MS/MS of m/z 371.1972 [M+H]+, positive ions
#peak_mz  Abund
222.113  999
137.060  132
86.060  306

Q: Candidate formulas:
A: C21H26N2O4 (+1.8 ppm), C20H29F2O2P (+7.0 ppm), C18H36Cl2OS (+9.5 ppm); 62 CHNOPSFCl formulas within 10 ppm
Q: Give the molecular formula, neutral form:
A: C21H26N2O4
Q: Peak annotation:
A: 222.113 C12H16NO3+, 137.060 C8H9O2+, 86.060 C4H8NO+
Q: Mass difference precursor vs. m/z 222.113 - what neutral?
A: C9H11NO
Q: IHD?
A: 10
Q: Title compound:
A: N-ethyl-2-[4-({[(1R,2S)-2-hydroxy-2,3-dihydro-1H-inden-1-yl]amino}methyl)-2-methoxyphenoxy]acetamide
Q: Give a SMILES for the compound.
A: CCNC(=O)COc1ccc(CNC2c3ccccc3CC2O)cc1OC
Q: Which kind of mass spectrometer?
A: Bruker timsTOF Pro 2
Q: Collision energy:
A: stepped 20/40/60 eV
Q: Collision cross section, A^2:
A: 187.9
